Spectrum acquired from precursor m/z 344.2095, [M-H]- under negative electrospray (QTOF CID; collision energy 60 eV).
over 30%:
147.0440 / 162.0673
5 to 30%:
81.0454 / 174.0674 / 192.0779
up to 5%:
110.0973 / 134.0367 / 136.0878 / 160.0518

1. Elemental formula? C18H27N5O2
2. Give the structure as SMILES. C(C)C(CC)n1nc(C)cc1C(=O)Nc1cc(C2CCOCC2)[nH]n1
3. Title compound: 3-methyl-N-[5-(oxan-4-yl)-1H-pyrazol-3-yl]-1-(pentan-3-yl)-1H-pyrazole-5-carboxamide
